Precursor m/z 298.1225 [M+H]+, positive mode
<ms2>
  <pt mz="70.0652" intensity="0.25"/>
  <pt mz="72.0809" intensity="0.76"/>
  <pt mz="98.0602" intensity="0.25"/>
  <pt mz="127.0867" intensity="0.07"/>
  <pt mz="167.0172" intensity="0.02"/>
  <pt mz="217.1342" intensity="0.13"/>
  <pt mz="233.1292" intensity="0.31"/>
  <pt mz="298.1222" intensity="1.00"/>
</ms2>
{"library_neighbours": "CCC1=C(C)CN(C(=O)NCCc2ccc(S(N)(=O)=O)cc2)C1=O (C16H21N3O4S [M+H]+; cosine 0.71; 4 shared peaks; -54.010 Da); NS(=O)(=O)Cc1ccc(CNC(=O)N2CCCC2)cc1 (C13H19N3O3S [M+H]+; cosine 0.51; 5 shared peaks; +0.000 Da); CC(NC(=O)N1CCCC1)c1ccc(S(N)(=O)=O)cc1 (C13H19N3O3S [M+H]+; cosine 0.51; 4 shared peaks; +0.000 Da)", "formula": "C13H19N3O3S", "smiles": "NS(=O)(=O)c1ccc(CCNC(=O)N2CCCC2)cc1", "instrument": "Bruker timsTOF Pro 2", "collision_energy": "20 eV", "ccs": "162.3"}
